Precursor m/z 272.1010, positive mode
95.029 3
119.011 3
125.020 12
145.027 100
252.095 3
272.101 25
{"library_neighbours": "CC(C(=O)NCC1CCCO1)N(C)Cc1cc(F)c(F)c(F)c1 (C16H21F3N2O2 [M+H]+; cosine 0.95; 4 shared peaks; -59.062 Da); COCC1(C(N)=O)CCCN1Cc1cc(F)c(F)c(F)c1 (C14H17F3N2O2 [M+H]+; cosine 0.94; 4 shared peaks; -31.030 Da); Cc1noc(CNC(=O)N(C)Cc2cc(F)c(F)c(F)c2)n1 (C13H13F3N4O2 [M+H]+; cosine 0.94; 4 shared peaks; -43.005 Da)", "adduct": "[M+H]+", "formula": "C12H12F3N3O", "fragments": "145.027 C7H4F3+; 125.020 C7H3F2+; 95.029 C6H4F+", "smiles": "c1c(F)c(F)cc(F)c1CNc1nnc(C(C)C)o1", "name": "5-(propan-2-yl)-N-[(2,4,5-trifluorophenyl)methyl]-1,3,4-oxadiazol-2-amine", "instrument": "Bruker timsTOF Pro 2", "collision_energy": "stepped 20/40/60 eV", "ccs": "158.6"}
